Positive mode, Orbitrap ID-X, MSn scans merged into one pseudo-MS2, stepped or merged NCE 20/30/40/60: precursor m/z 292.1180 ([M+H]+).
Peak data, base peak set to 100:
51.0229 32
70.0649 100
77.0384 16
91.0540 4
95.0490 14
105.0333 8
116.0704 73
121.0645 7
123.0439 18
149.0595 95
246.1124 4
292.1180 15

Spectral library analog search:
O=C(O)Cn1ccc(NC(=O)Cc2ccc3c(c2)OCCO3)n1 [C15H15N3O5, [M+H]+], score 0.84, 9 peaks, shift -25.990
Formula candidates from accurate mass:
C15H17NO5 (+0.2 ppm), C10H18ClN5O3 (+3.1 ppm), C8H20ClF2N5S (+3.9 ppm), C16H13N5O (-4.4 ppm); 16 CHNOPSFCl formulas within 5 ppm
Top-ranked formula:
C15H17NO5
What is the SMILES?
O=C(O)C1CCCN1C(=O)Cc1ccc2c(c1)OCCO2
